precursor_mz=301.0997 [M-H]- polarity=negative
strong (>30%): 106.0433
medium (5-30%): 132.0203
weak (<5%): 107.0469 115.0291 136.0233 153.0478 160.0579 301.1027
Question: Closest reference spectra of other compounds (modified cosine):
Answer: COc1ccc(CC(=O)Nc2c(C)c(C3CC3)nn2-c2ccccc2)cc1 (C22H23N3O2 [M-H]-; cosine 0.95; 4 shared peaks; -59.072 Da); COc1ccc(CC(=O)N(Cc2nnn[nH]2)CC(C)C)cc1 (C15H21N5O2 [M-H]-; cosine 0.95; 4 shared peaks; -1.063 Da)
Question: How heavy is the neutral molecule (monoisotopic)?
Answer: 302.1067
Question: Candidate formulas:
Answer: C16H15FN2O3 (+1.0 ppm), C11H16ClFN6O (+3.8 ppm), C8H22N4O4S2 (-4.2 ppm), C11H18N4O4S (+7.0 ppm); 51 CHNOPSFCl formulas within 10 ppm
Question: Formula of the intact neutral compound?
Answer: C16H15FN2O3
Question: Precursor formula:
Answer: C16H14FN2O3-
Question: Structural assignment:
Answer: COc1ccc(CC(=O)Nc2ccc(F)c(C(N)=O)c2)cc1
Question: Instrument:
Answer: Bruker timsTOF Pro 2
Question: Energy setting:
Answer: 40 eV
Question: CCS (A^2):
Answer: 176.4
